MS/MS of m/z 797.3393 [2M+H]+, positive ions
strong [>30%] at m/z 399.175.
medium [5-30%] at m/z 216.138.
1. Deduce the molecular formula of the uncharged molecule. C22H26N2O3S
2. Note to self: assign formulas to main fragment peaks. 216.138 C14H18NO+
3. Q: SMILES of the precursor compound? N(C(=O)C1(C)CCN(Cc2ccccc2)CC1)c1ccc2c(c1)S(=O)(=O)CC2
4. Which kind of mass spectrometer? Bruker timsTOF Pro 2
5. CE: 40 eV
6. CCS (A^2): 271.4
